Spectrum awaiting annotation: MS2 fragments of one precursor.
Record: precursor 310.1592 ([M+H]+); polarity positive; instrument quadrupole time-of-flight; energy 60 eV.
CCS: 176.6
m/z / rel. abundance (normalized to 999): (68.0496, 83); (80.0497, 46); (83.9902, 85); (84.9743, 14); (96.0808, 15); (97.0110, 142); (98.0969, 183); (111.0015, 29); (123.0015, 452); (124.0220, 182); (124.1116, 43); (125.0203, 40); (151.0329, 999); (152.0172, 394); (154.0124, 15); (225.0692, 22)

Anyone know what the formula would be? C15H23N3O2S
Can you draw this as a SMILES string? O=C(NC(CO)CN1CCCCC1)c1csc(C2CC2)n1
Which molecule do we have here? 2-cyclopropyl-N-[1-hydroxy-3-(piperidin-1-yl)propan-2-yl]-1,3-thiazole-4-carboxamide
